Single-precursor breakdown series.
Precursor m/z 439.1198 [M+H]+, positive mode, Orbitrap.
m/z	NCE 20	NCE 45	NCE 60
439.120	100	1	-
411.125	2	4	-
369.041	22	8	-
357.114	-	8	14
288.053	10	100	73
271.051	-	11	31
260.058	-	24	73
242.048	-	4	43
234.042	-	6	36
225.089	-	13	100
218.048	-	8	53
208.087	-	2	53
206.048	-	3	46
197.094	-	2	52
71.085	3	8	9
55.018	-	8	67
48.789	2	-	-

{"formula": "C19H23ClN4O4S", "smiles": "Cc1nn2c(c1-c1ccc(Cl)c(S(=O)(=O)NCCC(C)C)c1)NC(=O)CCC2=O"}
